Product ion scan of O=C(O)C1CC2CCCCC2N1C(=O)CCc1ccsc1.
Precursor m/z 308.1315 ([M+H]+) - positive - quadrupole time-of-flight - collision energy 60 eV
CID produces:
mid (5-30%): [74.0242 [C2H4NO2+] 77.0390 [C6H5+] 79.0545 [C6H7+] 107.0858 [C8H11+] 111.0269 [C6H7S+]]
high (above 30% of base peak): [81.0704 [C6H9+] 97.0110 [C5H5S+] 124.1126 [C8H14N+]]
Collision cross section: 168.0
